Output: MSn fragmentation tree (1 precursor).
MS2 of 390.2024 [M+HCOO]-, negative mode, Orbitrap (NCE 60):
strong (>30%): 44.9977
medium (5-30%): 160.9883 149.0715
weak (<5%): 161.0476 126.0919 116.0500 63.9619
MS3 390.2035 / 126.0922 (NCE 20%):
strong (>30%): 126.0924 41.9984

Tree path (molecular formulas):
C20H28N3O5-, minus C13H16N2O4 gives C7H12NO-
1. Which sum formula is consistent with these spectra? C19H27N3O3
2. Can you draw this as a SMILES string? Cc1cnc2c(c1)N(C(=O)CC(C)NC(=O)C1CCCCC1)CCO2
